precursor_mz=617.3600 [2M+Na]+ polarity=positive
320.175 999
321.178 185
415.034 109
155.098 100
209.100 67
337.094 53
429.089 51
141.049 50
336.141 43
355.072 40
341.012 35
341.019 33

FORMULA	C18H23N3O
PRECURSOR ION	C36H46N6NaO2+
INSTRUMENT	Bruker timsTOF Pro 2
COLLISION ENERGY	stepped 20/40/60 eV
CCS	239.4
